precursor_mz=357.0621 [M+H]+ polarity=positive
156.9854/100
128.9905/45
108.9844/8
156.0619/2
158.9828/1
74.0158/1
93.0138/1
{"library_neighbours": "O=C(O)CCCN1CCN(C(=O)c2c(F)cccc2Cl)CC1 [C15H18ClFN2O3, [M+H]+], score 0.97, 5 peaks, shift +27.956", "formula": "C16H12ClF3N2O2", "precursor_ion": "C16H13ClF3N2O2+", "fragments": "156.9854 C7H3ClFO+, 108.9844 C6H2Cl+", "smiles": "CNC(=O)C(NC(=O)c1ccc(Cl)cc1F)c1ccc(F)c(F)c1", "instrument": "Bruker timsTOF Pro 2", "collision_energy": "60 eV"}
